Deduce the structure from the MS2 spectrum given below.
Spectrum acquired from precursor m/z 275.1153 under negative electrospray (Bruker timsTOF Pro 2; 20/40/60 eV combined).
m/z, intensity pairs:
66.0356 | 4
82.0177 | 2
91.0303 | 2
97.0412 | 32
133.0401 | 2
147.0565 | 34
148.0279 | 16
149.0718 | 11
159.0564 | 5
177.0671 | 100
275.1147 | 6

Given [M-H]-, one obtains M = 275.1153 + 1.0073 = 276.1226 Da.
Of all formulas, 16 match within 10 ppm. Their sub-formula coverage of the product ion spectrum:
C13H16N4O3 +1.2 ppm, 98%
C8H19F3N4OS -2.1 ppm, 50%
C10H17FN4O4 -2.9 ppm, 24%
C8H17ClN8O +4.3 ppm, 81%
best_formula=C13H16N4O3 ppm_error=+1.2 rdbe=8
So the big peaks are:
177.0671 C9H9N2O2-, loss of C4H6N2O
149.0718 C8H9N2O-, loss of C5H6N2O2
148.0279 C7H4N2O2-, loss of C6H11N2O
147.0565 C8H7N2O-, loss of C5H8N2O2
97.0412 C4H5N2O-, loss of C9H10N2O2
Fragments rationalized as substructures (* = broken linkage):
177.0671 *C1COCC1NC(=O)c1ccc[nH]1
97.0412 *Oc1cnn(C)c1
We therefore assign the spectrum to Cn1cc(OC2COCC2NC(=O)c2ccc[nH]2)cn1, a compound of formula C13H16N4O3.
